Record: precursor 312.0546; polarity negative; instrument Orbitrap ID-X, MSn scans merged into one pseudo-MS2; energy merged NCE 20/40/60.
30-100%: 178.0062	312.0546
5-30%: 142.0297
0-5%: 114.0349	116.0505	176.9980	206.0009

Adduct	[M-H]-
Neutral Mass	313.0618
Formula	C16H12ClN3O2
Smiles	O=C(NCc1cccnc1)c1c[nH]c2ccc(Cl)cc2c1=O
